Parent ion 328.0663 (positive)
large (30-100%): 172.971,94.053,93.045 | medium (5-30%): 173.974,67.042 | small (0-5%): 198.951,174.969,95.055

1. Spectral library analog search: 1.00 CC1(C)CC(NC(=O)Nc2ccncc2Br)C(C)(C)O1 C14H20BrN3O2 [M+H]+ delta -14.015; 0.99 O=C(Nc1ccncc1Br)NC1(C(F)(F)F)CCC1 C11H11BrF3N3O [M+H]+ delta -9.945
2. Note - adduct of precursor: [M+H]+
3. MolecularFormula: C13H18BrN3O2
4. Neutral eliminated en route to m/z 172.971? C8H13NO2
5. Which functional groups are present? urea; pyridine; aryl bromide
6. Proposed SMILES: CC1(C)CC(NC(=O)Nc2ccncc2Br)CCO1
7. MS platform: Bruker timsTOF Pro 2
8. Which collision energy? 60 eV
9. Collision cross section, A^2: 176.8
